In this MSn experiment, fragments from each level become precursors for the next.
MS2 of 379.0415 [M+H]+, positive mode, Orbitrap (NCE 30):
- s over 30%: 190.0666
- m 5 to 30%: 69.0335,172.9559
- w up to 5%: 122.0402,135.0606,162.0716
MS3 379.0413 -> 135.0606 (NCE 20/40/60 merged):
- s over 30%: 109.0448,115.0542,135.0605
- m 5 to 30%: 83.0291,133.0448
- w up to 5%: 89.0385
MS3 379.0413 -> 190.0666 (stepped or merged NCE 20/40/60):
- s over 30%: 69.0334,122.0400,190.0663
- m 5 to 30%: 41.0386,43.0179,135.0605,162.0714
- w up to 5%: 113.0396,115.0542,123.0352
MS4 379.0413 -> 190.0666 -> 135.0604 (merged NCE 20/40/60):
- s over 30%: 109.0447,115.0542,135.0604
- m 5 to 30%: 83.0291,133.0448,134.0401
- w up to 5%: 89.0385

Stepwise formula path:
C18H14Cl2FN2O2+ -(C7H5Cl2NO)-> C11H9FNO+ -(C2HNO)-> C9H8F+
1. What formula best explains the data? C18H13Cl2FN2O2
2. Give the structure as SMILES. c1oc(-c2ccc(F)cc2)nc1CCNC(=O)c1cccc(Cl)c1Cl
3. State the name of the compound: 2,3-dichloro-N-{2-[2-(4-fluorophenyl)-1,3-oxazol-4-yl]ethyl}benzamide
